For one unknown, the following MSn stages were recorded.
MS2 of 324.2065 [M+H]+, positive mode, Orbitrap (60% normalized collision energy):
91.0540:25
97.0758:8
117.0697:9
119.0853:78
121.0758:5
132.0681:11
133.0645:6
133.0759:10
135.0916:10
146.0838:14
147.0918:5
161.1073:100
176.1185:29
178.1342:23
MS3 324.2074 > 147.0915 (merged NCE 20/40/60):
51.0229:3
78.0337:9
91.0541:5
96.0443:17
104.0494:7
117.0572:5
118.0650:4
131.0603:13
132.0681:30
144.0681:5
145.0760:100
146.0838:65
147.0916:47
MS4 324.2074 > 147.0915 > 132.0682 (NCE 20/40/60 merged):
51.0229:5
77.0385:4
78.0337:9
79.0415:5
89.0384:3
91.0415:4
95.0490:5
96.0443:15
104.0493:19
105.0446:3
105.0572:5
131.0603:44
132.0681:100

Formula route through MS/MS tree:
C20H26N3O+ -(C11H15NO)-> C9H11N2+ -(CH3)-> C8H8N2+
{"formula": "C20H25N3O", "smiles": "CCc1ccc(CC(=O)N2CCC(c3nccc(C)n3)CC2)cc1", "name": "2-(4-ethylphenyl)-1-[4-(4-methylpyrimidin-2-yl)piperidin-1-yl]ethan-1-one"}
